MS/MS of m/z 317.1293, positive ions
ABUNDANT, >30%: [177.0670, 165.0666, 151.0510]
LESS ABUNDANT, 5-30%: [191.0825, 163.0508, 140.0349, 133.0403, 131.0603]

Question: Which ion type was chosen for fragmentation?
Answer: [M+H]+
Question: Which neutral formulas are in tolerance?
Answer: C15H19F3N2S (-0.3 ppm), C17H17FN2O3 (-0.9 ppm), C8H19F2N6O3P (-1.3 ppm), C13H26Cl2O4 (+3.8 ppm), C11H23Cl2FN4O (-4.0 ppm); 28 CHNOPSFCl formulas within 5 ppm
Question: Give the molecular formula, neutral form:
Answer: C17H17FN2O3
Question: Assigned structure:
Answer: O(c1ccc(F)cc1)C1CCN(c2ccc(C(=O)O)cn2)CC1
Question: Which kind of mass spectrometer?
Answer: Orbitrap ID-X
Question: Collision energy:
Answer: NCE 60%
